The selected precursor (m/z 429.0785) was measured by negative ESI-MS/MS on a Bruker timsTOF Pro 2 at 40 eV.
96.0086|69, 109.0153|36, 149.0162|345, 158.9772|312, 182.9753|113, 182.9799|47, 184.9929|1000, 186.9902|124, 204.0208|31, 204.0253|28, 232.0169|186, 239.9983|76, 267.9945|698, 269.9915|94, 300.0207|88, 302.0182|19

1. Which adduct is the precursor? [M-H]-
2. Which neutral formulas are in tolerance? C14H20ClN8O2PS (+0.4 ppm), C10H23Cl2F2N6O4P (-1.3 ppm), C22H20Cl2N2O3 (+1.6 ppm), C22H17ClF2N2O3 (-8.8 ppm), C15H11FN10O5 (-9.3 ppm); 314 CHNOPSFCl formulas within 10 ppm
3. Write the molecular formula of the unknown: C22H20Cl2N2O3
4. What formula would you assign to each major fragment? 267.9945 C12H8Cl2NO2-, 232.0169 C12H7ClNO2-, 184.9929 C9H7Cl2-, 158.9772 C7H5Cl2-, 149.0162 C9H6Cl-
5. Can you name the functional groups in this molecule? ester, amide, methoxy, benzene ring, indole, aryl chloride
6. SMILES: Clc1cc(Cl)ccc1C1CC1C(=O)NC(Cc1c[nH]c2ccccc12)C(=O)OC
